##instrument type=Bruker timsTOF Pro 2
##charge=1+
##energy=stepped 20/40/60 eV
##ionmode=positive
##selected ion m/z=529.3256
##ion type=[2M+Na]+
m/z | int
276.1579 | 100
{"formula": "C14H23NO3"}
